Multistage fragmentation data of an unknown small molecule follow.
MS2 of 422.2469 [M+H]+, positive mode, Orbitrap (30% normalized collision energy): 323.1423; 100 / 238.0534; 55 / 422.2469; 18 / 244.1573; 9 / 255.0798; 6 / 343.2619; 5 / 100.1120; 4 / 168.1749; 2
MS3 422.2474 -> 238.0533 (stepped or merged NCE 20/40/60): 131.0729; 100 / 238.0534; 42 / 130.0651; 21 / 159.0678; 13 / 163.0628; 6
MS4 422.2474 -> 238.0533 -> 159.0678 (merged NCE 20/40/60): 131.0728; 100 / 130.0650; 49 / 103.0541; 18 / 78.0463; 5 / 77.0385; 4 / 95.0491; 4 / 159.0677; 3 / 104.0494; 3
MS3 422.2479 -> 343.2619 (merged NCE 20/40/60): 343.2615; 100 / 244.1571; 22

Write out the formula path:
C22H36N3O3S+ -(C11H24N2)-> C11H12NO3S+ -(CH3O2S)-> C10H9NO+
C22H36N3O3S+ -(CH3O2S)-> C21H33N3O+
Which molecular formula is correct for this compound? C22H35N3O3S
Structure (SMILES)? CC1CCN(C(CNC(=O)c2ccc3c(c2)CCCN3S(C)(=O)=O)C(C)C)CC1
